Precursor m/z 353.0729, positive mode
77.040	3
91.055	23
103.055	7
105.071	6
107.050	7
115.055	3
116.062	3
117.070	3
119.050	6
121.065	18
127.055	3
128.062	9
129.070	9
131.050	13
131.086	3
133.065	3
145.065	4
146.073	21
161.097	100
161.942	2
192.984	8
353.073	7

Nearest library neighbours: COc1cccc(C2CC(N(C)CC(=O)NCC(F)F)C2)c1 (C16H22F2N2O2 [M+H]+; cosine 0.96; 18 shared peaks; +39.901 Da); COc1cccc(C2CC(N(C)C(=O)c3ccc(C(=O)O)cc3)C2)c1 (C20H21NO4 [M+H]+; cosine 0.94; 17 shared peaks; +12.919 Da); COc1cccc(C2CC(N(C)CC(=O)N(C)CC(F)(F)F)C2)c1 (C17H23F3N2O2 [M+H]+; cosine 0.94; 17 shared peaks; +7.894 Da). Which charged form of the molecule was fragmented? [M+H]+. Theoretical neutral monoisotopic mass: 352.0648. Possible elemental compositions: C16H17ClN2O3S (+2.2 ppm), C14H10F6N2O2 (+2.8 ppm), C15H22Cl2O3S (-3.0 ppm); 138 CHNOPSFCl formulas within 10 ppm. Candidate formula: C16H17ClN2O3S. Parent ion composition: C16H18ClN2O3S+. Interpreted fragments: 161.097 C11H13O+; 121.065 C8H9O+; 91.055 C7H7+. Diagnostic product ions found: 91.055 = benzyl/tropylium. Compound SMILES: COc1cccc(C2CC(N(C)C(=O)c3snc(O)c3Cl)C2)c1. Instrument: Bruker timsTOF Pro 2. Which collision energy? stepped 20/40/60 eV. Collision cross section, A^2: 181.8.
